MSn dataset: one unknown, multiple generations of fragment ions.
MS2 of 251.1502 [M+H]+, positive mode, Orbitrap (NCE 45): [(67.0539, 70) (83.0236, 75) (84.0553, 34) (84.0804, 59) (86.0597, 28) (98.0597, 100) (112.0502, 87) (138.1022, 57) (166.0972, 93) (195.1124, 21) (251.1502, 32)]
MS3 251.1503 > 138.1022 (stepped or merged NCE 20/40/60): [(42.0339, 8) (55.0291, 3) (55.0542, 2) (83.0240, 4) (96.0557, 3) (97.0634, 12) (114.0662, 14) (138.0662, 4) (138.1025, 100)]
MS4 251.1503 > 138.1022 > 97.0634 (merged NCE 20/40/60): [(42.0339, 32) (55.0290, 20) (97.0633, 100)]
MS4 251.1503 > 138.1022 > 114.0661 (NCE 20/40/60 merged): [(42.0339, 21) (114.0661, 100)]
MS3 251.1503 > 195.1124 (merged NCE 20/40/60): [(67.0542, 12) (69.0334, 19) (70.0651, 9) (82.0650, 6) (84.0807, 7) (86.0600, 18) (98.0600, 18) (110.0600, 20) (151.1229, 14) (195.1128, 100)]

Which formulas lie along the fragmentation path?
C12H19N4O2+ -(C5H7NO2)-> C7H12N3+ -(C3H5)-> C4H7N3+
C12H19N4O2+ -(C2H4N2)-> C10H15N2O2+
Formula	C12H18N4O2
Smiles	Cc1nnc(N2CCCC(N3CCCC3=O)C2)o1
